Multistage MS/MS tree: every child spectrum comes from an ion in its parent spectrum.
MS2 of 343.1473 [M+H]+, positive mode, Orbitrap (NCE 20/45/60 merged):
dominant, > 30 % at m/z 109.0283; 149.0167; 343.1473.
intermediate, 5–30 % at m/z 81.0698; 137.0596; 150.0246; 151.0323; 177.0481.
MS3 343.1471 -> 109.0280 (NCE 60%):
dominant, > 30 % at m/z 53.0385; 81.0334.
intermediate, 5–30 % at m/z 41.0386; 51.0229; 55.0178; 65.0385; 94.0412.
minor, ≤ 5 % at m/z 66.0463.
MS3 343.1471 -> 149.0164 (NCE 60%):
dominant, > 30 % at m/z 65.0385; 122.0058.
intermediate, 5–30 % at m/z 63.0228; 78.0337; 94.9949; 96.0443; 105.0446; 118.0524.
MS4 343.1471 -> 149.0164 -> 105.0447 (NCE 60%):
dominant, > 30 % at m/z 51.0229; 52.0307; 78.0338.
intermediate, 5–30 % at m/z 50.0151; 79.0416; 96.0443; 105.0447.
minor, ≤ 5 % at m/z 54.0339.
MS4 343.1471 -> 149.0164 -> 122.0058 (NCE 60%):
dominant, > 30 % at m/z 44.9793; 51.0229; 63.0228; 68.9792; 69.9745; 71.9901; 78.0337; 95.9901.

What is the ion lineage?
C19H23N2O2S+ -(C13H18N2S)-> C6H5O2+
C19H23N2O2S+ -(C12H18O2)-> C7H5N2S+ -(CS)-> C6H5N2+
C19H23N2O2S+ -(C12H18O2)-> C7H5N2S+ -(CHN)-> C6H4NS+
Q: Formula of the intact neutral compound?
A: C19H22N2O2S
Q: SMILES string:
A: CCC(C)Oc1ccc(OCCSc2nc3ccccc3[nH]2)cc1
